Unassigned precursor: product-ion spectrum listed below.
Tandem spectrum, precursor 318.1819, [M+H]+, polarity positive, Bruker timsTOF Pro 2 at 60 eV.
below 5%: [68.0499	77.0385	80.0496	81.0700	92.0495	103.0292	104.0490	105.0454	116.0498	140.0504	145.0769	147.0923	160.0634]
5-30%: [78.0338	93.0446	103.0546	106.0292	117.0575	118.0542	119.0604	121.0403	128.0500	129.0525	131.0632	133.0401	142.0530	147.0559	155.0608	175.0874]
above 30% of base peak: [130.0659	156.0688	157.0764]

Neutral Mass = 317.1739
Fragments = 157.0764 C10H9N2+, 156.0688 C10H8N2+, 147.0559 C8H7N2O+, 130.0659 C9H8N+, 78.0338 C5H4N+
Formula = C17H23N3O3
Rdbe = 8
Groups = carboxylic acid; amide; aniline nitrogen; pyridine; pyrrolidine
Smiles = C1CC(C(=O)O)CCC1NC(=O)c1cccnc1N1CCCC1
Name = 4-[2-(pyrrolidin-1-yl)pyridine-3-amido]cyclohexane-1-carboxylic acid
